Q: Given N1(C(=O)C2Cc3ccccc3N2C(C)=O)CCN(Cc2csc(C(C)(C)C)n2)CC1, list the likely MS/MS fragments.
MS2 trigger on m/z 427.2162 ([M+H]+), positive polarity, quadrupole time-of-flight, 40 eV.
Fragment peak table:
strong (> 30 %): 118.0655 [C8H8N+] | medium (5–30 %): 154.0688 [C8H12NS+] 160.0760 [C10H10NO+] 240.1533 [C12H22N3S+] 271.1264 | weak (≤ 5 %): 98.0062 [C4H4NS+] 188.0709 [C11H10NO2+]
Collision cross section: 203.4
